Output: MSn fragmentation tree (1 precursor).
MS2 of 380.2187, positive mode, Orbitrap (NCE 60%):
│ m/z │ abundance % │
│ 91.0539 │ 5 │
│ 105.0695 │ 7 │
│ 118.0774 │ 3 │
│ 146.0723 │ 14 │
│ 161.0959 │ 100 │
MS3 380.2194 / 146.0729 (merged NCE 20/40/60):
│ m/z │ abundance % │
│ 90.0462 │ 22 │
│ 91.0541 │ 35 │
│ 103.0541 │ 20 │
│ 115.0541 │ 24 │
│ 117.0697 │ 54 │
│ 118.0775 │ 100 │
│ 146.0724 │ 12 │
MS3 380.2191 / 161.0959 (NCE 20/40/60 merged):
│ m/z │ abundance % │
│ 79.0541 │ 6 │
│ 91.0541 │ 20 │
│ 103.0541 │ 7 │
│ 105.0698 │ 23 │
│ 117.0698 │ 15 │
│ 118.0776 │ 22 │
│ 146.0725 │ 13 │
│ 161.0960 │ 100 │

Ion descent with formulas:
C20H26N7O+, minus C10H16N7 gives C10H10O+
C20H26N7O+, minus C9H13N7 gives C11H13O+
ADDUCT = [M+H]+
FORMULA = C20H25N7O
SMILES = Cn1nnc2c(N3CCN(C(=O)c4ccc(C(C)(C)C)cc4)CC3)ncnc21
